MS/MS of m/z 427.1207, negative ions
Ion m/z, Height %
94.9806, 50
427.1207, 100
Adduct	[M+Cl]-
Candidate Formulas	C18H24N4O4S (-1.3 ppm), C18H21F5N2O2 (-2.6 ppm), C11H24N10O2S2 (-3.1 ppm), C11H29N4O7PS (+4.7 ppm); 71 CHNOPSFCl formulas within 5 ppm
Formula	C18H24N4O4S
Smiles	COc1cccc(CNC(=O)C2CCN(S(=O)(=O)c3cn(C)cn3)CC2)c1
Name	N-[(3-METHOXYPHENYL)METHYL]-1-[(1-METHYL-1H-IMIDAZOL-4-YL)SULFONYL]PIPERIDINE-4-CARBOXAMIDE
Instrument	Orbitrap ID-X
Collision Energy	NCE 15/20/60 merged
